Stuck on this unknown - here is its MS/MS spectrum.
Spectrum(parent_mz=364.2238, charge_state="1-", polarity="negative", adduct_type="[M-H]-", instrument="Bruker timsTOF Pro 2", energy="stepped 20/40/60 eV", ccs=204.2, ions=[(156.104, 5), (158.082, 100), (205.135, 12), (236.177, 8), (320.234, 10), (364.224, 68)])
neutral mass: 365.2315
precursor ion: C19H30N3O4-
fragments: 320.234 C18H30N3O2-; 205.135 C12H17N2O-; 158.082 C7H12NO3-
formula: C19H31N3O4
name: 2-{3-[3,5-dimethyl-1-(2-methylpropyl)-1H-pyrazol-4-yl]-N-(oxan-4-yl)propanamido}acetic acid
smiles: C1CC(N(CC(=O)O)C(=O)CCc2c(C)nn(CC(C)C)c2C)CCO1
